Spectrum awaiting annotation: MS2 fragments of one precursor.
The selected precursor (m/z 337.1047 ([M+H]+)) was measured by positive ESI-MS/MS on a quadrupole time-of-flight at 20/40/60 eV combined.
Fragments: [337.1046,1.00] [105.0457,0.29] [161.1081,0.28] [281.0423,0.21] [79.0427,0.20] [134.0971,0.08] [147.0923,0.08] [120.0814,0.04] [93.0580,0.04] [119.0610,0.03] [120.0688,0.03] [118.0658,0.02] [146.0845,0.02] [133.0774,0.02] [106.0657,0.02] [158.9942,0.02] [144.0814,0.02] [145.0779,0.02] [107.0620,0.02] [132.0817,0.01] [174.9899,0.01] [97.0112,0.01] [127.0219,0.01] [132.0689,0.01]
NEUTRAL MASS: 336.0966
PRECURSOR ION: C16H21N2O2S2+
FRAGMENTS: 281.0423 C12H13N2O2S2+; 161.1081 C10H13N2+; 134.0971 C9H12N+; 105.0457 C6H5N2+; 79.0427 C5H5N+
FORMULA: C16H20N2O2S2
RDBE: 8
GROUPS: sulfonamide; pyridine; thiophene
SMILES: C1(C)(C)CN(S(=O)(=O)c2sc(C)cc2C)C1c1ccncc1
